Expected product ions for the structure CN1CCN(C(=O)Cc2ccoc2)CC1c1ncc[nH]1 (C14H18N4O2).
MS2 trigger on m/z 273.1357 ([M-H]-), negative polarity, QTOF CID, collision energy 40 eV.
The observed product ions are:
107.0472:10 108.0552:5 165.1164:100
CCS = 163.4
